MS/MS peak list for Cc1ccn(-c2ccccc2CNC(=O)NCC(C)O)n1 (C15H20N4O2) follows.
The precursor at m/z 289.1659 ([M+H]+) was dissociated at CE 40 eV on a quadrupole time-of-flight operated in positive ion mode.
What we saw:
intense, above 30% of base peak at m/z 171.0923 [C11H11N2+].
moderate, 5-30% at m/z 144.0812, 154.0654 [C11H8N+], 130.0656, 156.0687 [C10H8N2+], 118.0655 [C8H8N+].
faint, below 5% at m/z 103.0546, 170.0842 [C11H10N2+], 127.0544, 143.0738.
